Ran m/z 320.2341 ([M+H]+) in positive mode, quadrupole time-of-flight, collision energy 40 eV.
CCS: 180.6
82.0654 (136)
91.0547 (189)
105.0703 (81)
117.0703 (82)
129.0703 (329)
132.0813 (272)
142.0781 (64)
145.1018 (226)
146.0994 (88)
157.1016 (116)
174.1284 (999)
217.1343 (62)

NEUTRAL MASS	319.2260
CANDIDATE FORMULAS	C18H29N3O2 (+2.7 ppm), C13H30ClN7 (+5.3 ppm), C15H33N3O2S (-7.9 ppm); 10 CHNOPSFCl formulas within 10 ppm
FORMULA	C18H29N3O2
FRAGMENTS	174.1284 C12H16N+; 157.1016 C12H13+; 145.1018 C11H13+; 132.0813 C9H10N+; 129.0703 C10H9+; 117.0703 C9H9+; 91.0547 C7H7+; 82.0654 C5H8N+
GROUPS	methoxy; primary amine; urea; benzene ring; piperidine
SMILES	CCC(COC)NC(=O)N1CCC(CN)(c2ccccc2)CC1
